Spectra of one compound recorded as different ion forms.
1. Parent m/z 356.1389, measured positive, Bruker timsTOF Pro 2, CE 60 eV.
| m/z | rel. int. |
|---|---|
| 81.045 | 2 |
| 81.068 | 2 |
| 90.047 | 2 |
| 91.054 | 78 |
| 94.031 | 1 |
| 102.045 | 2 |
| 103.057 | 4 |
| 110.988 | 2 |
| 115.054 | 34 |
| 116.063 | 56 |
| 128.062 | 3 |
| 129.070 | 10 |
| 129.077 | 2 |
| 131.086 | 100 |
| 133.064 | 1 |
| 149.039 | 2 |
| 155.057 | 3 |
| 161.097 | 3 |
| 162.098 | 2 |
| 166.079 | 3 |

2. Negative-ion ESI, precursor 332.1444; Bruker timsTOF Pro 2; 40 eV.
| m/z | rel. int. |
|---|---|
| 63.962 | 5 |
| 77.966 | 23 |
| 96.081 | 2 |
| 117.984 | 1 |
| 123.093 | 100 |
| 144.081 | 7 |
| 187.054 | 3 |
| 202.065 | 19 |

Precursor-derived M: 333.1497 from 356.1389 as [M+Na]+, 333.1517 from 332.1444 as [M-H]-.
- Give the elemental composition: C17H23N3O2S
- Peak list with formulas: from the [M+Na]+ precursor, 131.086 C10H11+, 129.070 C10H9+, 116.063 C9H8+, 115.054 C9H7+, 91.054 C7H7+
- SMILES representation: Cc1ccc2c(c1)CCC2NS(=O)(=O)c1cnn(CC(C)C)c1
